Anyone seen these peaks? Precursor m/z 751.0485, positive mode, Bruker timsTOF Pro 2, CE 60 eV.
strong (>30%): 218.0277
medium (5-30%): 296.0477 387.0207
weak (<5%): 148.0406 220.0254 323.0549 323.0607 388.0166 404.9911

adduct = [2M+Na]+
formula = C14H12N4O4S2
smiles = Cn1ncnc1S(=O)(=O)Cc1csc(-c2ccc3c(c2)OCO3)n1
